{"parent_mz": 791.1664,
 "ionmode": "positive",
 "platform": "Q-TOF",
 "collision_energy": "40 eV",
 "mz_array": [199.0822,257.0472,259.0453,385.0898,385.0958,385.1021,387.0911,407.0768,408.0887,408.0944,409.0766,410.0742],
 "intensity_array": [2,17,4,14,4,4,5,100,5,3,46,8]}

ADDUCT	[2M+Na]+
NEUTRAL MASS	384.0877
FORMULA	C20H17ClN2O4
FRAGMENTS	407.0768 C20H17ClN2NaO4+
SMILES	COc1ccc(C(=O)Nc2ccc(=O)n(Cc3ccccc3Cl)c2)c(O)c1
